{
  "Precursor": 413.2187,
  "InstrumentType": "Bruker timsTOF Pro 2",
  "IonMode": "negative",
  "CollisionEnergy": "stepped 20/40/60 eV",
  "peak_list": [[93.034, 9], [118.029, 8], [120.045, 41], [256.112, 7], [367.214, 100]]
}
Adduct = [M+HCOO]-
Neutral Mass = 368.2212
Formula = C21H28N4O2
Precursor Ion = C22H29N4O4-
Neutral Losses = CH2O2 (formic acid from the adduct) to 367.214
Name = 3-(1-methyl-1H-pyrazol-5-yl)-N-{1'-methyl-3,4-dihydrospiro[1-benzopyran-2,4'-piperidin]-4-yl}propanamide
Smiles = CN1CCC2(CC1)CC(NC(=O)CCc1ccnn1C)c1ccccc1O2
